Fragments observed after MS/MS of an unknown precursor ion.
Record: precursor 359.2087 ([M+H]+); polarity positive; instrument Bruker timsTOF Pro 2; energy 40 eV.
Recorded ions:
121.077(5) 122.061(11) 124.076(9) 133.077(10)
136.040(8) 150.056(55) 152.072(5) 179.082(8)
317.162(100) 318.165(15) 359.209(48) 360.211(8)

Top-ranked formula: C19H26N4O3. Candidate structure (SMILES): COc1cc(C(=O)N2CC(CO)C(c3cnn(C(C)C)c3)C2)cc(C)n1.
